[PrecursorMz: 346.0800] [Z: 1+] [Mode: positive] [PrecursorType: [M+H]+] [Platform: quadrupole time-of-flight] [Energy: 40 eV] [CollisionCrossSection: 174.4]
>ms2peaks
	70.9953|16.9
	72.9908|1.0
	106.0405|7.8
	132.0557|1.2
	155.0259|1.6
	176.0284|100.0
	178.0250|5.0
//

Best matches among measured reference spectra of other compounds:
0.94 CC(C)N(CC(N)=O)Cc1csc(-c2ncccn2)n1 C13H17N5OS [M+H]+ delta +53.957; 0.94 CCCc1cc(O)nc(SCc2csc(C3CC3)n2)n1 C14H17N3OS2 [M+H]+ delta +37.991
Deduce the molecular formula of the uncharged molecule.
C15H15N5OS2
Fragment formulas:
176.0284 C8H6N3S+
Predicted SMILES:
CCCc1cc(O)nc(SCc2csc(-c3ncccn3)n2)n1
